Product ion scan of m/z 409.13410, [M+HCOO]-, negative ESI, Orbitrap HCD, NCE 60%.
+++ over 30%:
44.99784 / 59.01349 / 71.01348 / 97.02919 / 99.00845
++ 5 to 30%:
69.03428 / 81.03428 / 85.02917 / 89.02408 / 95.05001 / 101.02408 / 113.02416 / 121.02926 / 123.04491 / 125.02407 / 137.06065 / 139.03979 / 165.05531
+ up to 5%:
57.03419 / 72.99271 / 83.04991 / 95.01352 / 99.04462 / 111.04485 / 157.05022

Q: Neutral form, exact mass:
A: 364.1369
Q: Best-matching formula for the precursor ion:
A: C16H25O12-
Q: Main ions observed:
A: 71.01348 C3H3O2-; 59.01349 C2H3O2-; 44.99784 CHO2-
Q: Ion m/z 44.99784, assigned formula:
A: CHO2-
Q: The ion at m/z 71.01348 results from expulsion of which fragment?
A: C13H22O10
Q: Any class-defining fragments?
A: 113.02416 = hexuronic-acid or hexose ring fragment; 59.01349 = acetate or sugar cross-ring ion
Q: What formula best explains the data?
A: C15H24O10
Q: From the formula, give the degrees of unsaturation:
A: 4
Q: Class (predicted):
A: Lipids and lipid-like molecules > Prenol lipids > Terpene glycosides
Q: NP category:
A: Terpenoids; Monoterpenoids
Q: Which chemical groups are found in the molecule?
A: alcohol; glycoside
Q: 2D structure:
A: CC1(O)CC(O)C2(O)C=COC(OC3OC(CO)C(O)C(O)C3O)C12
Q: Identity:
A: Harpagide
Q: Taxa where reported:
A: Scrophularia ningpoensis, Harpagophytum procumbens, Ajuga reptans and others
